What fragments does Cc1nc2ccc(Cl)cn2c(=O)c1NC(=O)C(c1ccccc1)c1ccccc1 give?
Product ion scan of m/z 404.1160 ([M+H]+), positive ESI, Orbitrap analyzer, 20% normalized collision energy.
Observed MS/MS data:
167.0369:2 167.0854:60 210.0427:100 386.1051:9 404.1154:71
